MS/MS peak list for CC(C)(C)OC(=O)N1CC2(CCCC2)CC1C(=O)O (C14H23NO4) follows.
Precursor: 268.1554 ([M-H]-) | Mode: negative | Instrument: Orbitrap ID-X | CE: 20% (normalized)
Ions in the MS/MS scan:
166.086;4.8% 168.102;12.5% 194.081;23.2% 268.154;100.0%
